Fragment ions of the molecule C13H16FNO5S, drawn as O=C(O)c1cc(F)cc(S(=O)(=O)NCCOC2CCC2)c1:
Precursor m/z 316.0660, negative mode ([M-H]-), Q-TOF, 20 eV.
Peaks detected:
111.0245	2
178.0547	55
218.0296	100
272.0763	47
316.0660	28
